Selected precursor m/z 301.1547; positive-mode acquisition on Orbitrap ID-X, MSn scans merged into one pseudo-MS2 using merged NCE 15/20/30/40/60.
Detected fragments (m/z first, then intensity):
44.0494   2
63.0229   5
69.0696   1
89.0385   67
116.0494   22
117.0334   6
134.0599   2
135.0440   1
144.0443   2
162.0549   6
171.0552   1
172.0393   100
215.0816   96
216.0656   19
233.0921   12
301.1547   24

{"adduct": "[M+H]+", "neutral_mass": "300.1474", "precursor_ion": "C17H21N2O3+", "fragments": "215.0816 C12H11N2O2+, 172.0393 C10H6NO2+, 89.0385 C7H5+", "formula": "C17H20N2O3", "rdbe": "9", "groups": "amide; benzene ring; morpholine", "smiles": "CCC1(C)COCCN1C(=O)c1ccc(-c2cnco2)cc1"}
